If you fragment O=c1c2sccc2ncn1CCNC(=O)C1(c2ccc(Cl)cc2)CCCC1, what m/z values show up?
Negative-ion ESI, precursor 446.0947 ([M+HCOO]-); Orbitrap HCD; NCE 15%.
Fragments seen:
strong (>30%): 150.9964 400.0885
medium (5-30%): 44.9977
